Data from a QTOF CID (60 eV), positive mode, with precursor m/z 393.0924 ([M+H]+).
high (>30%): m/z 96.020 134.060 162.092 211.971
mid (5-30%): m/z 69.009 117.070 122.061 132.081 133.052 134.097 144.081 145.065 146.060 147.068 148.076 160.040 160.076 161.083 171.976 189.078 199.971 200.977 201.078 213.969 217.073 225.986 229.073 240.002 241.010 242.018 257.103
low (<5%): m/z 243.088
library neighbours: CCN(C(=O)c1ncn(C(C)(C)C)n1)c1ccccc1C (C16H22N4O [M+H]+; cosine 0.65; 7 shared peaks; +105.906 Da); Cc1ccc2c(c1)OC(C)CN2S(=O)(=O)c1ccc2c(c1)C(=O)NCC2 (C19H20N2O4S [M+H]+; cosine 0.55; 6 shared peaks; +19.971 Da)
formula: C17H21BrN4O2
smiles: c1(C)cc2c(cc1Br)N(C(=O)c1ncn(C(C)(C)C)n1)CC(C)O2
